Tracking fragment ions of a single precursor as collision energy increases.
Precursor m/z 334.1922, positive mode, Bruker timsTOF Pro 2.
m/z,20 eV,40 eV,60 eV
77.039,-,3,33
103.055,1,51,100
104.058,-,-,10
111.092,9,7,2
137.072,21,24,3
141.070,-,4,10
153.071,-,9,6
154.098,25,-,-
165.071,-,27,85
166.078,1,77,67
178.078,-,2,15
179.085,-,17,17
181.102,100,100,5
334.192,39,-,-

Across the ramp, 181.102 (C14H13+) is the base peak at the low end and 103.055 (C8H7+) at the high end.
1. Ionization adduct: [M+H]+
2. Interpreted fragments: 181.102 C14H13+; 179.085 C14H11+; 178.078 C14H10+; 154.098 C7H12N3O+; 137.072 C7H9N2O+; 103.055 C8H7+; 77.039 C6H5+
3. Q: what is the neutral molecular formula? C21H23N3O
4. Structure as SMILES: N#CC1CCN(C(=O)NC(Cc2ccccc2)c2ccccc2)CC1
